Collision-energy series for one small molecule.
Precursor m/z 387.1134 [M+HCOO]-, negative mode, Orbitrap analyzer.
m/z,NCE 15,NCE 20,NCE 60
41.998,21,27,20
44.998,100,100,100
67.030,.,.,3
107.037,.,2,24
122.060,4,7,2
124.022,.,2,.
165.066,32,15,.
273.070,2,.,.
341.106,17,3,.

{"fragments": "341.106 C17H17N4O2S-; 41.998 CNO-", "formula": "C17H18N4O2S", "smiles": "COc1ccccc1NC(=O)NCC(c1cccs1)n1cccn1"}
